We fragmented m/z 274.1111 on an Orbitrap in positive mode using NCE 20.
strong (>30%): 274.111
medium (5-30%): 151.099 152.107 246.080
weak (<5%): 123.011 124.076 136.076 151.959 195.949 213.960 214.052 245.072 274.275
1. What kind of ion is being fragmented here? [M+H]+
2. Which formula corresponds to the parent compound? C12H19NO4S
3. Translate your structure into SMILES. CCN(CCCS(=O)(=O)O)c1cccc(OC)c1
